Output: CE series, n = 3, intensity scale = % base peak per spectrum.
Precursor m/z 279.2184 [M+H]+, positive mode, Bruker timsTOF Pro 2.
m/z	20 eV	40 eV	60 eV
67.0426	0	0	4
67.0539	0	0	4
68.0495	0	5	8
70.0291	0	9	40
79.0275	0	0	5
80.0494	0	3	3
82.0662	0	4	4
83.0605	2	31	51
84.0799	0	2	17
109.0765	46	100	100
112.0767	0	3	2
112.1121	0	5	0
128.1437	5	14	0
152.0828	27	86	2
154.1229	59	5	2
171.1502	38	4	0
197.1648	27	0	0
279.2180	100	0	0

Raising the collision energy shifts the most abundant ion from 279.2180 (C15H27N4O+) to 109.0765 (C6H9N2+).
fragments: 197.1648 C11H21N2O+, 171.1502 C9H19N2O+, 154.1229 C9H16NO+, 152.0828 C7H10N3O+, 128.1437 C8H18N+, 109.0765 C6H9N2+, 84.0799 C5H10N+, 83.0605 C4H7N2+
formula: C15H26N4O
smiles: CC(NC(=O)N1CCCC(C)(C)CC1)c1cnn(C)c1
name: 4,4-dimethyl-N-[1-(1-methyl-1H-pyrazol-4-yl)ethyl]azepane-1-carboxamide
